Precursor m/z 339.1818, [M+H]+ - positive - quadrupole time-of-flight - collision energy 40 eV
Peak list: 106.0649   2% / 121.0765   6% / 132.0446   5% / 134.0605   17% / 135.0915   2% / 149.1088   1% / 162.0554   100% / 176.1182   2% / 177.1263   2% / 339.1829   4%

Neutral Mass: 338.1743
Precursor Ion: C19H23N4O2+
Fragments: 162.0554 C9H8NO2+, 134.0605 C8H8NO+, 132.0446 C8H6NO+, 121.0765 C7H9N2+
Formula: C19H22N4O2
Rdbe: 11
Groups: lactam, tertiary amine, aniline nitrogen, benzene ring, pyridine, piperazine
Smiles: Cc1ccncc1N1CCN(Cc2ccc3c(c2)NC(=O)CO3)CC1
